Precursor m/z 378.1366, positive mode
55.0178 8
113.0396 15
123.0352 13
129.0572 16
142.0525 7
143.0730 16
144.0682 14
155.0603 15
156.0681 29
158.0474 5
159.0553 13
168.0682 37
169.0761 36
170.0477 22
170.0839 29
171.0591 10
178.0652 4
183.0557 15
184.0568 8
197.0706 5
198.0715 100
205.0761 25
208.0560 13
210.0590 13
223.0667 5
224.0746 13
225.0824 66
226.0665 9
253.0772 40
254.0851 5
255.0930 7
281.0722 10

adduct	[M+H]+
formula	C20H16FN5O2
precursor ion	C20H17FN5O2+
fragments	253.0772 C15H10FN2O+; 225.0824 C14H10FN2+; 205.0761 C14H9N2+; 169.0761 C11H9N2+; 155.0603 C10H7N2+
smiles	O=C(CCn1ccnn1)Nc1ccc(Oc2ccc(F)cc2)c2ccncc12
name	N-[5-(4-fluorophenoxy)isoquinolin-8-yl]-3-(1H-1,2,3-triazol-1-yl)propanamide
instrument	Orbitrap ID-X
collision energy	60% (normalized)
